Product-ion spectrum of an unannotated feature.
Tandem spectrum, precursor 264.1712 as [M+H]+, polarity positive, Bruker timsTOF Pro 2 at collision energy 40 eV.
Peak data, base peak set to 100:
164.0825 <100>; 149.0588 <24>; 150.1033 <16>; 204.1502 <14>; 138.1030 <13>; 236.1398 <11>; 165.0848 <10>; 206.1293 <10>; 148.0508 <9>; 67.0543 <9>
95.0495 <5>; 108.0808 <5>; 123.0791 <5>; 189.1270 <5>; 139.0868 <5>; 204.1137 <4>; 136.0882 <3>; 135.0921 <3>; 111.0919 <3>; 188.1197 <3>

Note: [M+H]+ assumed; M = 264.1712 - 1.0073 = 263.1639 Da.
Against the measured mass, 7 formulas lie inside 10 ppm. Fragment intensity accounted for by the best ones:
C7H21N9S -0.5 ppm, 18%
C14H21N3O2 +2.1 ppm, 96%
C9H22ClN7 +5.3 ppm, 66%
C7H18FN9O +7.9 ppm, 88%
Selected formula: C14H21N3O2 (error +2.1 ppm, RDBE 6).
The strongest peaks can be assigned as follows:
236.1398 C12H18N3O2+, loss of ethylene (C2H4)
206.1293 C11H16N3O+, loss of C3H6O
204.1502 C12H18N3+, loss of C2H4O2
164.0825 C8H10N3O+, loss of C6H12O
150.1033 C8H12N3+, loss of C6H10O2
148.0508 C7H6N3O+, loss of C7H16O
138.1030 C7H12N3+, loss of C7H10O2
95.0495 C6H7O+, loss of C8H15N3O
67.0543 C5H7+, loss of C9H15N3O2
The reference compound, COCC1(C(=O)Nc2cnc(C(C)C)nc2)CCC1, has the formula C14H21N3O2.
